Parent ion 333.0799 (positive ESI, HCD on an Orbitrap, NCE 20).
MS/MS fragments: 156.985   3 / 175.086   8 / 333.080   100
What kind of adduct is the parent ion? [M+H]+
Which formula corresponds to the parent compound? C17H14ClFN2O2
Write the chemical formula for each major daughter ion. 175.086 C10H11N2O+
Which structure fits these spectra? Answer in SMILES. CCN1C(=O)Cc2cc(NC(=O)c3c(F)cccc3Cl)ccc21
